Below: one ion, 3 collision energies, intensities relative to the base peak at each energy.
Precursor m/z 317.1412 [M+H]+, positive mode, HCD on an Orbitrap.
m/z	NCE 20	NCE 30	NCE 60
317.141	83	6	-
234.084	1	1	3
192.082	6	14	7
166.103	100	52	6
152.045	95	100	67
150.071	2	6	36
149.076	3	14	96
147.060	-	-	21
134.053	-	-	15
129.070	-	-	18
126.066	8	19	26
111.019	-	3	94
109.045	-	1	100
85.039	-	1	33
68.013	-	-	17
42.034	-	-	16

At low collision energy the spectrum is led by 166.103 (C10H13FN+); at high energy, 109.045 (C7H6F+) takes over.
fragments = 192.082 C11H11FNO+, 166.103 C10H13FN+, 152.045 C6H6N3O2+, 150.071 C9H9FN+, 149.076 C10H10F+, 147.060 C10H8F+, 134.053 C9H7F+, 129.070 C10H9+
formula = C16H17FN4O2
smiles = COc1cc(NC(=O)N2CCc3cccc(F)c3C2C)ncn1
